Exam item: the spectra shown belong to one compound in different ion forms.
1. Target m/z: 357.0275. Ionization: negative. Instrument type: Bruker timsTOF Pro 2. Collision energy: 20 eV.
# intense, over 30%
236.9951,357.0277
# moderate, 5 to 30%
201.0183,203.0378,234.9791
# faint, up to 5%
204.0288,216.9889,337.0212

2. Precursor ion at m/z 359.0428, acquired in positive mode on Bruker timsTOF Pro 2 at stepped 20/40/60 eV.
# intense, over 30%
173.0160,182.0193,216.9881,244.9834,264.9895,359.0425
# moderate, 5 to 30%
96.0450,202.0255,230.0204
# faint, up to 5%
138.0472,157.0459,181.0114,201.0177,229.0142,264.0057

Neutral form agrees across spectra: 358.0348 from 357.0275 as [M-H]-; 358.0355 from 359.0428 as [M+H]+.
FORMULA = C18H12ClFN2OS
FRAGMENTS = from the [M+H]+ precursor, 264.9895 C13H7ClFOS+, 244.9834 C13H6ClOS+
SMILES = O=C(Nc1ccncc1)c1c(F)cccc1Sc1ccc(Cl)cc1
